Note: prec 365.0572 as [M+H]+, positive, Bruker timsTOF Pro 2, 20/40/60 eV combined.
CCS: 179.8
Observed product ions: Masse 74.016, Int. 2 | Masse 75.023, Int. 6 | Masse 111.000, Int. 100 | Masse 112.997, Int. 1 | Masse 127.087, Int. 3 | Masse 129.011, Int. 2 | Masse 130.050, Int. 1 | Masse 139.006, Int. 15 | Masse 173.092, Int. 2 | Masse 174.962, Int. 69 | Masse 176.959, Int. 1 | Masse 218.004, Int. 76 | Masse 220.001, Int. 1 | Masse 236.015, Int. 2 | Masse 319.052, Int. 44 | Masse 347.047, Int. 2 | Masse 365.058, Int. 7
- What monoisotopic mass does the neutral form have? 364.0496
- Deduce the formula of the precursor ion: C13H18ClN2O6S+
- Key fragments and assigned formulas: 319.052 C12H16ClN2O4S+; 218.004 C8H9ClNO2S+; 174.962 C6H4ClO2S+; 111.000 C6H4Cl+; 75.023 C6H3+
- Characteristic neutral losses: CH2O2 (formic acid (or H2O + CO)) to 319.052
- Formula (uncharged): C13H17ClN2O6S
- Substructure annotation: carboxylic acid, amide, alcohol, sulfonamide, benzene ring, aryl chloride
- Annotation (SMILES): CN(CC(=O)NCC(C)(O)C(=O)O)S(=O)(=O)c1ccc(Cl)cc1
